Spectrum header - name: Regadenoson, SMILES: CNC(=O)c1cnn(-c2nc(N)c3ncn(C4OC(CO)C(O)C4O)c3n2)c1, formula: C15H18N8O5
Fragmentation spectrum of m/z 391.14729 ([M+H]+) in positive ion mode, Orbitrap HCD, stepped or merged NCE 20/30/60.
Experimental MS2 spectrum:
55.01791 [3]  57.03345 [3]  82.02870 [5]  134.04617 [10]  149.02314 [4]  152.05670 [6]  161.05713 [3]  177.05219 [2]  185.05731 [2]  200.06813 [3]  201.05200 [6]  202.08375 [17]  228.06314 [33]  242.07879 [3]  259.10529 [100]  391.14856 [5]
